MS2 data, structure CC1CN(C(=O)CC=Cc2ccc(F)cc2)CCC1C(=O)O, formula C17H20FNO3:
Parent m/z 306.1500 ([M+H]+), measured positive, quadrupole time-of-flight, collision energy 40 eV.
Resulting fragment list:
135.061 100,
98.097 38,
126.092 37,
144.102 25,
115.055 16,
109.045 9,
124.076 9,
133.045 9
